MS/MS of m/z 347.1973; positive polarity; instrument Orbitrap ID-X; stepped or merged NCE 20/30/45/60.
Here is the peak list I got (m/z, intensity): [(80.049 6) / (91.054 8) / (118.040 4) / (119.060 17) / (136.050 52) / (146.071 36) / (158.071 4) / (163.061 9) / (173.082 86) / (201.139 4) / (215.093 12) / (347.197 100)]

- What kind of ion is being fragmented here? [M+H]+
- Which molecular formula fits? C20H22N6
- What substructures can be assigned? aniline nitrogen, benzene ring, imidazole, pyrazole
- Which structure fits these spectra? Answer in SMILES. CC(C)(C)c1nc2ccccc2n1C1CN(c2nccn3nccc23)C1
- Which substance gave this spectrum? 2-tert-butyl-1-(1-{pyrazolo[1,5-a]pyrazin-4-yl}azetidin-3-yl)-1H-1,3-benzodiazole
